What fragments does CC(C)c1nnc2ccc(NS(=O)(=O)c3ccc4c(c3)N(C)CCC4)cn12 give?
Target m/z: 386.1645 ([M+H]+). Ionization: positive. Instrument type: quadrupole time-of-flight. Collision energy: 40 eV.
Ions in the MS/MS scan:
<peaks>
386.165,28.2
211.067,28.7
194.064,7.1
176.106,100.0
175.099,4.1
161.083,12.9
148.075,52.9
146.097,28.7
</peaks>
CCS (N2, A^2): 196.2
